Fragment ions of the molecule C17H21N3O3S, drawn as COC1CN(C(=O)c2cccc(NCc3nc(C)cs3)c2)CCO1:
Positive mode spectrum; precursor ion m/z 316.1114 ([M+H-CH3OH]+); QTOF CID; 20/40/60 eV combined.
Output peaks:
                   mz    relative abundance
-------------------------------------------
              231.059                   100
              112.022                    72
              120.045                    20
              203.064                    17
              316.112                    17
               72.003                    14
              100.022                    13
               92.050                    12
